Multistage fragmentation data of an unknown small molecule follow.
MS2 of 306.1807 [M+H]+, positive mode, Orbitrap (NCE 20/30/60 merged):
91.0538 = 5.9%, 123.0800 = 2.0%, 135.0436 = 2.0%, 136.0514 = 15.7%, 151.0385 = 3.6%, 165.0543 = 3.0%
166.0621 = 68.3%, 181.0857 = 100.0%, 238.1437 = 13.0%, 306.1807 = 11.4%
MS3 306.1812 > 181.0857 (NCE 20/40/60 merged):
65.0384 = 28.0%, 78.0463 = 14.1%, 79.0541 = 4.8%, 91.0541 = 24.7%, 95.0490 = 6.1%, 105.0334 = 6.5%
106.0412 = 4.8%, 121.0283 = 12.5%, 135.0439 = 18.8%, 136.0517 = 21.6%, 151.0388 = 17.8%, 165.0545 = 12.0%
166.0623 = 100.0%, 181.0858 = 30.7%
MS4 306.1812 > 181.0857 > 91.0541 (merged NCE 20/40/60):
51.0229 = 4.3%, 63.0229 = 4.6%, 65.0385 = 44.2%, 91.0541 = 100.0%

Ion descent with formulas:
C16H24N3O3+ -(C6H11N3)-> C10H13O3+ -(C3H6O3)-> C7H7+
FORMULA: C16H23N3O3
NAME: 3-(1H-imidazol-1-yl)-N-(2,3,4-trimethoxybenzyl)-1-propanamine
SMILES: COc1ccc(CNCCCn2ccnc2)c(OC)c1OC
